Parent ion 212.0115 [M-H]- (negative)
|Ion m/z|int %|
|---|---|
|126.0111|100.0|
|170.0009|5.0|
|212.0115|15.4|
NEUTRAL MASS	213.0193
CANDIDATE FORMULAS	C7H10ClF2NS (-1.3 ppm), C4H9Cl2N5O (+1.7 ppm), C9H8ClNO3 (-2.3 ppm); 6 CHNOPSFCl formulas within 5 ppm
FORMULA	C9H8ClNO3
PRECURSOR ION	C9H7ClNO3-
NAME	2-(acetylamino)-3-chlorobenzoic acid
SMILES	CC(=O)Nc1c(Cl)cccc1C(=O)O
INSTRUMENT	Orbitrap ID-X
COLLISION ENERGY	NCE 15
